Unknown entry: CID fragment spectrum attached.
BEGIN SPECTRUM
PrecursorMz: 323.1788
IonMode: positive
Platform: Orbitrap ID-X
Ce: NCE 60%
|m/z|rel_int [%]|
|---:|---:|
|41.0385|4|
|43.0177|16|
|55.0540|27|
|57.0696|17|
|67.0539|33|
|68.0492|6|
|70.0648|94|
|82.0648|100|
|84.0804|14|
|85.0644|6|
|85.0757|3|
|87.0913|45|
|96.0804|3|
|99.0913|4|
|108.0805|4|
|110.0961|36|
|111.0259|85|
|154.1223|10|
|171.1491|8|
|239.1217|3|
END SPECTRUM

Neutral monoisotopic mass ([M+H]+): 323.1788 - 1.0073 = 322.1715 Da
Considering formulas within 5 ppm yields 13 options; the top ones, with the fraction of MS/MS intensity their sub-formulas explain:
C17H26N2O2S +0.1 ppm, 100%
C10H26N8S2 -2.1 ppm, 92%
C14H27FN2O3S -3.5 ppm, 100%
C10H23FN8OS +4.9 ppm, 100%
Coverage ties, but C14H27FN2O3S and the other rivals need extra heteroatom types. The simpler C17H26N2O2S is right (+0.1 ppm; RDBE 6).
Which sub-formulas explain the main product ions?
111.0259 C6H7S+, loss of C11H20N2O2
110.0961 C7H12N+, loss of C10H15NO2S
87.0913 C4H11N2+, loss of C13H16O2S
82.0648 C5H8N+, loss of C12H19NO2S
70.0648 C4H8N+, loss of C13H19NO2S; pyrrolinium (proline/pyrrolidine immonium)
Assigned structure Cc1ccsc1CCC(=O)NC1CCN(C2CCOCC2)C1; molecular formula C17H26N2O2S.
